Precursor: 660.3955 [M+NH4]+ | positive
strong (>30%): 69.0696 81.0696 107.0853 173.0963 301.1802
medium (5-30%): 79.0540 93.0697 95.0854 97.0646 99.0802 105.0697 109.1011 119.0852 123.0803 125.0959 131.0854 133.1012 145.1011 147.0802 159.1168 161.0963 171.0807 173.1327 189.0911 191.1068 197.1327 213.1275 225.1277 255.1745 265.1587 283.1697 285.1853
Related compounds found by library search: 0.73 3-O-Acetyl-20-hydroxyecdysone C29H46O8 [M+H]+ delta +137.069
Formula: C33H54O12
Any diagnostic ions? 69.0696 = prenyl cation
Classification: Bile acids, alcohols and derivatives
SMILES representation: CC12CCC3C(=CC(=O)C4CC(O)C(O)CC43C)C1(O)CCC2C(C)(O)C(O)CCC(C)(C)OC1OC(CO)C(O)C(O)C1O
Instrument: Orbitrap ID-X
CE: NCE 60%
